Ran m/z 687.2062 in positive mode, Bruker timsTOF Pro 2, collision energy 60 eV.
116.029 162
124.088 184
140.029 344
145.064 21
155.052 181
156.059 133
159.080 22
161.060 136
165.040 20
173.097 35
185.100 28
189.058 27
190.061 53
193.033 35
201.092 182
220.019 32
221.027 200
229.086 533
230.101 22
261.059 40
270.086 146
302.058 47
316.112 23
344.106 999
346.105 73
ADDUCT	[2M+H]+
FORMULA	C17H17N3O3S
GROUPS	phenol, thioether, benzene ring
SMILES	C=CCn1c(C)nnc1SCc1cc(=O)oc2c(C)c(O)ccc12
